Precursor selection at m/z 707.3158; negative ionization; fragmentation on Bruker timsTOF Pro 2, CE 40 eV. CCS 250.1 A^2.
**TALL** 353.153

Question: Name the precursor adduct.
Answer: [2M-H]-
Question: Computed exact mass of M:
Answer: 354.1613
Question: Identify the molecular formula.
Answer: C17H26N2O4S
Question: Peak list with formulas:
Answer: 353.153 C17H25N2O4S-
